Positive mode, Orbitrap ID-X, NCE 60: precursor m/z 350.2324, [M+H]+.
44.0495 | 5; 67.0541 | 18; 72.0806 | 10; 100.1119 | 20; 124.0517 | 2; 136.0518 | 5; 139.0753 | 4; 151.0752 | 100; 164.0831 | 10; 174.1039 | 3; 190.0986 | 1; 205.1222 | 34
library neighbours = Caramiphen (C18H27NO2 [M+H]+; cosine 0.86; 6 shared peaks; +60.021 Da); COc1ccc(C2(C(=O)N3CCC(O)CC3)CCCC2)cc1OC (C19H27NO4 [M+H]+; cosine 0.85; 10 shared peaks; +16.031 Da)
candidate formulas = C20H31NO4 (-0.5 ppm), C15H32ClN5O2 (+1.9 ppm), C14H32N5O3P (+2.4 ppm), C21H32FNS (+3.4 ppm), C13H28FN7O3 (+3.9 ppm); 10 CHNOPSFCl formulas within 5 ppm
formula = C20H31NO4
fragments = 205.1222 C13H17O2+; 151.0752 C9H11O2+; 100.1119 C6H14N+
rdbe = 6
smiles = O(C)c1cc(C2(C(=O)OCCN(CC)CC)CCCC2)ccc1OC
